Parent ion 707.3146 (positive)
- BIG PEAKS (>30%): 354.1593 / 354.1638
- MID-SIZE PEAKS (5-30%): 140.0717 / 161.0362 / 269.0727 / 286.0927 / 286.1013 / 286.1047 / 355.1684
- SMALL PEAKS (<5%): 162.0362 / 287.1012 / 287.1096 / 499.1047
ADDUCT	[2M+H]+
NEUTRAL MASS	353.1540
FORMULA	C20H20FN3O2
PRECURSOR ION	C40H41F2N6O4+
RDBE	12
NAME	N-cyclopentyl-N-[(3-fluorophenyl)methyl]-2-oxo-2,3-dihydro-1H-1,3-benzodiazole-5-carboxamide
SMILES	O=C(c1ccc2[nH]c(=O)[nH]c2c1)N(Cc1cccc(F)c1)C1CCCC1
INSTRUMENT	Bruker timsTOF Pro 2
COLLISION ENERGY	40 eV
CCS	264.6
